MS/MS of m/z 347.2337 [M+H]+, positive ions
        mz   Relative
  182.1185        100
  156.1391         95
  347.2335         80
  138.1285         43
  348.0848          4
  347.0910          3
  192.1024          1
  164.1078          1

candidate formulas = C13H30N8OS (+0.3 ppm), C20H30N2O3 (+2.3 ppm), C20H30F4 (-5.6 ppm), C13H27FN8O2 (+6.7 ppm); 19 CHNOPSFCl formulas within 10 ppm
formula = C20H30N2O3
smiles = CCOc1cccc(CCNC(=O)N2CCC(C3CCCO3)CC2)c1
instrument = Bruker timsTOF Pro 2
collision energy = 20 eV
ccs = 185.3
